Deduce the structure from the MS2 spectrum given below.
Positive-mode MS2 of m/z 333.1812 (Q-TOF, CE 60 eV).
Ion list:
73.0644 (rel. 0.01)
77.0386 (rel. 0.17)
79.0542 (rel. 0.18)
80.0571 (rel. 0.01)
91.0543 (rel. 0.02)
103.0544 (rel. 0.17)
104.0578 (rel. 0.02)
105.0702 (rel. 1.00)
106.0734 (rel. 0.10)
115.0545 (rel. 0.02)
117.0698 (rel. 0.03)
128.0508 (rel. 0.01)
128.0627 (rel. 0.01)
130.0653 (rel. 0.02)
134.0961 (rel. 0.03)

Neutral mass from [M+H]+: 333.1812 - 1.0073 = 332.1739 Da.
Mass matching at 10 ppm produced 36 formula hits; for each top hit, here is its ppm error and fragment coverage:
C18H24N2O4 +1.0 ppm, 99%
C16H21FN6O -6.5 ppm, 99%
C14H20N8O2 +9.0 ppm, 99%
Spectrum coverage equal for C18H24N2O4 and C14H20N8O2. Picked C18H24N2O4, +1.0 ppm, RDBE 8.
Annotated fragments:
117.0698 C9H9+, loss of C9H16N2O4
105.0702 C8H9+, loss of C10H16N2O4
103.0544 C8H7+, loss of C10H18N2O4
79.0542 C6H7+, loss of C12H18N2O4
77.0386 C6H5+, loss of C12H20N2O4; phenyl
Explained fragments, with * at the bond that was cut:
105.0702 *CCc1ccccc1
103.0544 *CCc1ccccc1
79.0542 *c1ccccc1
77.0386 *c1ccccc1
The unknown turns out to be methyl 2-methyl-2-{[5-oxo-1-(2-phenylethyl)pyrrolidin-3-yl]formamido}propanoate; its formula is C18H24N2O4 and its SMILES is c1(CCN2CC(C(=O)NC(C)(C)C(=O)OC)CC2=O)ccccc1.
